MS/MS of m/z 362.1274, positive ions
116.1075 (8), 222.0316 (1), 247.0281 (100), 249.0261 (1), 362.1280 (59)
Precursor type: [M+H]+
Monoisotopic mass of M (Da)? 361.1193
Which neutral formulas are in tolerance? C18H20ClN3O3 (+2.2 ppm), C14H24ClF3NO2P (+4.4 ppm), C13H26ClFNO5P (-5.5 ppm), C14H24N3O4PS (-6.6 ppm), C16H19F4N3S (-9.6 ppm); 89 CHNOPSFCl formulas within 10 ppm
Candidate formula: C18H20ClN3O3
Output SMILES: c1(NC(=O)N2CC(C)OC(C)C2)ccnc(Oc2ccccc2Cl)c1
Instrument: Bruker timsTOF Pro 2
Collision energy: 20 eV
Collision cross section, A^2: 189.6
